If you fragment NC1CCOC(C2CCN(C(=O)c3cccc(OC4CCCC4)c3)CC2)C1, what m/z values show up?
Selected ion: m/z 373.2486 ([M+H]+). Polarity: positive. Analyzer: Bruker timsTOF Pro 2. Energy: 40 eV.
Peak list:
strong, above 30% of base peak: [121.029 [C7H5O2+] 302.176 [C18H24NO3+]]
medium, 5-30%: [189.090 [C12H13O2+]]
Collision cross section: 201.6
